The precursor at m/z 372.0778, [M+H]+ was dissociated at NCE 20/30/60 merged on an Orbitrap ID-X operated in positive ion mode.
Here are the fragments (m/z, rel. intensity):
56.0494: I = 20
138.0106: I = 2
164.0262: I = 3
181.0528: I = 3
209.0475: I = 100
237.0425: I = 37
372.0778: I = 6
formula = C15H18ClN3O4S
smiles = O=C(CN1CCN(c2cccc(Cl)c2)C1=O)NC1CCS(=O)(=O)C1
